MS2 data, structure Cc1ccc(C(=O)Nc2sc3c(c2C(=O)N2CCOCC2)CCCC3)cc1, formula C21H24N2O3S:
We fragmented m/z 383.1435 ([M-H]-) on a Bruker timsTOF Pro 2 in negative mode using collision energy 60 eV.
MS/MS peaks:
Tall (over 30%): m/z 150.003, 151.047 [C8H9NS-], 178.034 [C9H8NOS-], 229.097
Medium (5 to 30%): m/z 116.051 [C8H6N-], 135.045, 176.018 [C9H6NOS-], 234.092, 242.063, 268.044 [C15H10NO2S-], 268.079 [C16H14NOS-], 270.096 [C16H16NOS-]
CCS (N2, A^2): 197.1
